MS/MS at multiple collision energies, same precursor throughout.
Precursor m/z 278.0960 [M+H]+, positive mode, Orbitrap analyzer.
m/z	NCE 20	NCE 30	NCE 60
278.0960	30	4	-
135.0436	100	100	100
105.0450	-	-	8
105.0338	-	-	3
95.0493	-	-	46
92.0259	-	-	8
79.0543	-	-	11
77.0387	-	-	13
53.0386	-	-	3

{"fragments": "135.0436 C8H7O2+; 95.0493 C6H7O+; 79.0543 C6H7+; 77.0387 C6H5+", "formula": "C13H15N3O2S", "smiles": "c1ccc(OC)c(C(=O)Nc2nnc(CCC)s2)c1"}
